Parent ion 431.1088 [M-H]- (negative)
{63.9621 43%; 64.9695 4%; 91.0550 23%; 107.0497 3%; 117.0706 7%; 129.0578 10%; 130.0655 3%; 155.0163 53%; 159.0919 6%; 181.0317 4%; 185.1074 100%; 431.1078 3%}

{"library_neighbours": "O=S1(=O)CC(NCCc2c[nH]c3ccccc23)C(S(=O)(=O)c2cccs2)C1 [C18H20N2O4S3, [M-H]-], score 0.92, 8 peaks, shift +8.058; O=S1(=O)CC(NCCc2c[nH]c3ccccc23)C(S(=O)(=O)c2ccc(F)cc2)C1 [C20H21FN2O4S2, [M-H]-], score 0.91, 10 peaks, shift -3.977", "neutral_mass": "432.1177", "candidate_formulas": "C21H24N2O4S2 (-3.9 ppm), C14H26Cl2N4O7 (-4.1 ppm), C17H30Cl2O6S (+4.8 ppm); 133 CHNOPSFCl formulas within 5 ppm", "formula": "C21H24N2O4S2", "precursor_ion": "C21H23N2O4S2-", "fragments": "185.1074 C12H13N2-, 155.0163 C7H7O2S-, 63.9621 O2S-", "smiles": "Cc1ccc(S(=O)(=O)C2CS(=O)(=O)CC2NCCc2c[nH]c3ccccc23)cc1", "instrument": "Orbitrap ID-X, MSn scans merged into one pseudo-MS2", "collision_energy": "merged NCE 20/30/40/60"}
